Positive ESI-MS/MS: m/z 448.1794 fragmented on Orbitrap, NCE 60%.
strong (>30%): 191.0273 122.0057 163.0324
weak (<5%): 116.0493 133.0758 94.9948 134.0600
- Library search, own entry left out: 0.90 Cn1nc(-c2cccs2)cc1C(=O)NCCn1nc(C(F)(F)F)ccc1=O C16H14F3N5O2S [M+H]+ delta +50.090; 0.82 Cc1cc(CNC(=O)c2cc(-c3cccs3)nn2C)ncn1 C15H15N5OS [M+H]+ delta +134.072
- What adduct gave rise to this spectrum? [M+H]+
- Give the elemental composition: C24H25N5O2S
- Connectivity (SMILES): Cc1ccccc1-c1noc(CC2CCCN(C(=O)c3cc(-c4cccs4)nn3C)C2)n1
